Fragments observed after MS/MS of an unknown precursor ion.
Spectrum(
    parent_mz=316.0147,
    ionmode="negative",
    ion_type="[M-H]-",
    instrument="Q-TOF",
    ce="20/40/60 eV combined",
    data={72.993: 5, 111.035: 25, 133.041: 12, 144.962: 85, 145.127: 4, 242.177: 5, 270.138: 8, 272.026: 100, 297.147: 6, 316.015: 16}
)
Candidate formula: C13H13Cl2NO4. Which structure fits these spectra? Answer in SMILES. O=C(O)CC1COCCN1C(=O)c1cccc(Cl)c1Cl.
